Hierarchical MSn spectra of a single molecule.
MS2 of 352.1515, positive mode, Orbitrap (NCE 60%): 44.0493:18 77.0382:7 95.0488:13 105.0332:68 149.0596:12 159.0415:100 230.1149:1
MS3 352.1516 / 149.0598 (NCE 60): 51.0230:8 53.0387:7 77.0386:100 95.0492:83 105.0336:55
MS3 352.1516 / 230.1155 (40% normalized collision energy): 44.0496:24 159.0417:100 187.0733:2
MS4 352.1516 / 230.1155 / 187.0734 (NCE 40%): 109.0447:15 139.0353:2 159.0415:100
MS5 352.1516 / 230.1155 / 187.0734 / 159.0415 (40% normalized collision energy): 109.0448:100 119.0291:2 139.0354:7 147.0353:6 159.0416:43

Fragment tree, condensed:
C19H21F3NO2+, minus C10H12F3N gives C9H9O2+
C19H21F3NO2+, minus C7H6O2 gives C12H15F3N+, minus C2H5N gives C10H10F3+, minus C2H4 gives C8H6F3+
adduct	[M+H]+
formula	C19H20F3NO2
smiles	CC(Cc1cccc(C(F)(F)F)c1)NCCOC(=O)c1ccccc1
name	benfluorex
